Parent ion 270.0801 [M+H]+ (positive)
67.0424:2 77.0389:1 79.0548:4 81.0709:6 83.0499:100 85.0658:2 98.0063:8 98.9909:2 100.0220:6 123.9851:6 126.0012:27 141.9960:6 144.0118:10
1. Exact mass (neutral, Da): 269.0722
2. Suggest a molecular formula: C12H15NO4S
3. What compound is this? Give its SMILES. O=C(CC1CCOCC1)Nc1cc(C(=O)O)cs1
4. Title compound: 5-[2-(oxan-4-yl)acetamido]thiophene-3-carboxylic acid
5. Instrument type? Bruker timsTOF Pro 2
6. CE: 40 eV
7. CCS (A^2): 164.0
